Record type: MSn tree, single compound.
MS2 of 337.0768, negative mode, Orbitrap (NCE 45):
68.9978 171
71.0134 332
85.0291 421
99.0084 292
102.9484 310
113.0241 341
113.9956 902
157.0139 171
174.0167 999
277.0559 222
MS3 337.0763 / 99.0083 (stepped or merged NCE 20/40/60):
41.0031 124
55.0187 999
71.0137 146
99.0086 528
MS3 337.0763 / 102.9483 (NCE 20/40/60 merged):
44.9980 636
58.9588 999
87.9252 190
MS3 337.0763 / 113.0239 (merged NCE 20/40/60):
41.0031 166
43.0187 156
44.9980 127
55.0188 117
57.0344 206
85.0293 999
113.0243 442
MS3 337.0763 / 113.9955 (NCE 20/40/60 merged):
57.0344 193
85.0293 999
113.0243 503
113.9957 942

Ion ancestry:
C12H17O11-, minus C8H14O8 gives C4H3O3-
C12H17O11-, minus C7H12O8 gives C5H5O3-
C12H17O11-, minus C8H15O7 gives C4H2O4-
{"adduct": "[M-H]-", "formula": "C12H18O11", "class": "Lipids and lipid-like molecules > Fatty Acyls > Fatty acyl glycosides", "np_class": "Carbohydrates > Saccharides", "smiles": "O=C1OC(C(O)CO)C(O)=C1OC1OC(CO)C(O)C(O)C1O", "name": "ascorbyl glucoside"}
